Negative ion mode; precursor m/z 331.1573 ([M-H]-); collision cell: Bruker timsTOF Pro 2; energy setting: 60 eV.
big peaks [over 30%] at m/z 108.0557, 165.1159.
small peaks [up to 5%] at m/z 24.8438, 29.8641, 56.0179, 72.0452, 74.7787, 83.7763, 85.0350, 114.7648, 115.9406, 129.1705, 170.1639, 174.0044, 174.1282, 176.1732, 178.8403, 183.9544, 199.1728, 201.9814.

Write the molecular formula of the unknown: C17H21FN4O2. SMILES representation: COc1ccc(F)cc1CC(=O)N1CCCCC1c1n[nH]c(C)n1.
